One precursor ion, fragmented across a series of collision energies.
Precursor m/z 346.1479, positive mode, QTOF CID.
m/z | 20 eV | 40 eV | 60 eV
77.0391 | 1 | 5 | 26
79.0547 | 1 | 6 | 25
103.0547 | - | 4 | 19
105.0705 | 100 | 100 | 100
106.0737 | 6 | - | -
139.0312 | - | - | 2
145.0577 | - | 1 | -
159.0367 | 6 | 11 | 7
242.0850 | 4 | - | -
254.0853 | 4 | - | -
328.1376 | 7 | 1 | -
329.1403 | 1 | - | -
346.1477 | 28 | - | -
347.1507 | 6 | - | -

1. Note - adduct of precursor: [M+H]+
2. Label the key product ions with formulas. 159.0367 C6H5F2N2O+, 103.0547 C8H7+, 79.0547 C6H7+, 77.0391 C6H5+
3. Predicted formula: C17H17F2N5O
4. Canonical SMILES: Cc1ccc(Cn2nccc2NC(=O)c2ccn(CC(F)F)n2)cc1
